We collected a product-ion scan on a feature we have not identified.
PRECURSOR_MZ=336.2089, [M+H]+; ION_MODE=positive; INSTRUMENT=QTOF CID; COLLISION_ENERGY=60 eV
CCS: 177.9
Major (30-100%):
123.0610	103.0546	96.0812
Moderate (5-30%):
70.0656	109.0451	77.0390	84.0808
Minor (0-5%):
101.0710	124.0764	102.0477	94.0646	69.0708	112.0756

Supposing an [M+H]+ ion, M works out to 336.2089 - 1.0073 = 335.2016 Da.
The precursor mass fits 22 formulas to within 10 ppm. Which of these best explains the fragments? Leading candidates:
C18H26FN3O2 +2.1 ppm, 100%
C13H24F3N7 -8.7 ppm, 74%
C23H26FN -9.9 ppm, 98%
The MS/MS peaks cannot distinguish C18H26FN3O2 from C23H26FN. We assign C18H26FN3O2 (+2.1 ppm error, RDBE 7).
Fragment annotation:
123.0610 C8H8F+, loss of C10H19N3O2
109.0451 C7H6F+, loss of C11H21N3O2; fluorobenzyl
103.0546 C8H7+, loss of C10H20FN3O2
96.0812 C6H10N+, loss of C12H17FN2O2
84.0808 C5H10N+, loss of C13H17FN2O2; tetrahydropyridinium (piperidine type)
77.0390 C6H5+, loss of C12H22FN3O2; phenyl
70.0656 C4H8N+, loss of C14H19FN2O2
Bond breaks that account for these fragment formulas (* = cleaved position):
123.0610 *C(C)c1ccccc1F
109.0451 *C(*)c1ccccc1F
103.0546 *c1ccccc1C(*)C
96.0812 *CN1CCC(*)CC1
Final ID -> CNC(=O)CN1CCC(NC(=O)CC(C)c2ccccc2F)CC1 | C18H26FN3O2
